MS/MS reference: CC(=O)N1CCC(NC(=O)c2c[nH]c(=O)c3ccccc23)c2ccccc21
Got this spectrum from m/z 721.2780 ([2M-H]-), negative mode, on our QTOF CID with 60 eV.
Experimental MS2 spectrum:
**large, 30-100%** 360.137 [C21H18N3O3-] / 187.052 [C10H7N2O2-] / 318.126 [C19H16N3O2-] / 144.045 [C9H6NO-]
